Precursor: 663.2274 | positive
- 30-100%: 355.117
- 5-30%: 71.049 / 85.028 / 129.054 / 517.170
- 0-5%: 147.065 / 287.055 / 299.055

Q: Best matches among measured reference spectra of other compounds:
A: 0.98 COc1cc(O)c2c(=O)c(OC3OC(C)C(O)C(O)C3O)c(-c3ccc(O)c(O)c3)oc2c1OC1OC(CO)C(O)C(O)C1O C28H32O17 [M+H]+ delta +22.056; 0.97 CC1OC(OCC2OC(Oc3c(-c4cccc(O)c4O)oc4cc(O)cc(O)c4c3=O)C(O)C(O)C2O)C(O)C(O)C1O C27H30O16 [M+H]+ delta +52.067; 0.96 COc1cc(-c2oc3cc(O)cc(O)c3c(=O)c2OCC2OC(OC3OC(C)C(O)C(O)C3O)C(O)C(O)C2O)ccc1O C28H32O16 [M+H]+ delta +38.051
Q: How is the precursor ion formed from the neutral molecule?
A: [M+H]+
Q: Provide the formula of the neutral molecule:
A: C32H38O15
Q: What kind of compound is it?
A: Flavonoids
Q: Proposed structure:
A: CC(C)=CCc1c(OC2OC(CO)C(O)C(O)C2O)cc(O)c2c(=O)c(OC3OC(C)C(O)C(O)C3O)c(-c3ccc(O)cc3)oc12
Q: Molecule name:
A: Epimedoside A
Q: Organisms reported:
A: Epimedium diphyllum, Vancouveria hexandra, Epimedium sagittatum and 6 more
Q: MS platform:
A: Orbitrap ID-X
Q: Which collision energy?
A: 20% (normalized)
